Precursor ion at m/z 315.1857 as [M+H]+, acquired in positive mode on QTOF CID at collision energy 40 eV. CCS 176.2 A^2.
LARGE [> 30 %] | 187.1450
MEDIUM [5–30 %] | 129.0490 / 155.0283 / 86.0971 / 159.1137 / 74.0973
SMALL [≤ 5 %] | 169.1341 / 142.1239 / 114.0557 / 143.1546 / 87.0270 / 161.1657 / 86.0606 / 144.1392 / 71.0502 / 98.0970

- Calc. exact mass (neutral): 314.1776
- Fragment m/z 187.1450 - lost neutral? C5H8N2S
- Which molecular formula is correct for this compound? C14H26N4O2S
- Give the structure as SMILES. CCN(CC)CCC(CO)NC(=O)Nc1nc(C)c(C)s1
- Name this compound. 3-[4-(diethylamino)-1-hydroxybutan-2-yl]-1-(4,5-dimethyl-1,3-thiazol-2-yl)urea
